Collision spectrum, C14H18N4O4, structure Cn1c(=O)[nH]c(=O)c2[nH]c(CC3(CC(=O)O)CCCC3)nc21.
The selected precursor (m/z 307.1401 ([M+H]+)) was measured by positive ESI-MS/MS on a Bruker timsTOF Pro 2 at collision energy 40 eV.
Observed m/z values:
{"ions": [[81.070,27.1,"C6H9+"],[109.065,100.0,"C7H9O+"],[179.057,82.6,"C7H7N4O2+"],[181.073,28.5,"C7H9N4O2+"],[204.113,22.0],[218.130,41.8],[247.119,40.7,"C12H15N4O2+"],[261.134,22.0,"C13H17N4O2+"],[289.130,46.4,"C14H17N4O3+"]]}
CCS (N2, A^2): 170.7
